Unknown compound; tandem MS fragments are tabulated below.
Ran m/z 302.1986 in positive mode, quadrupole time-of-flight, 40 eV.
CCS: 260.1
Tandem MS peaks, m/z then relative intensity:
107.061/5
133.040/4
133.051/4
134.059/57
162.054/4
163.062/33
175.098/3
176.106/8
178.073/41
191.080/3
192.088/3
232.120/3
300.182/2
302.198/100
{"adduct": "[M+H]+", "neutral_mass": "301.1903", "formula": "C16H23N5O", "rdbe": "8", "smiles": "Cn1nnc2cc(C(=O)NCC(C)(C)C3CCCC3)cnc21"}
